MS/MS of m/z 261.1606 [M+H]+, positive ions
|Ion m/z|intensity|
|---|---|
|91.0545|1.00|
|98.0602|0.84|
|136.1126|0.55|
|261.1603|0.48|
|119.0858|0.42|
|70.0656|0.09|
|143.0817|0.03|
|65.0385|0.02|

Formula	C15H20N2O2
Fragments	136.1126 C9H14N+; 119.0858 C9H11+; 98.0602 C5H8NO+; 91.0545 C7H7+; 70.0656 C4H8N+
Smiles	C1(C(=O)NCC(C)c2ccccc2)CCCC(=O)N1
Instrument	Bruker timsTOF Pro 2
Collision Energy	20/40/60 eV combined
Ccs	162.8
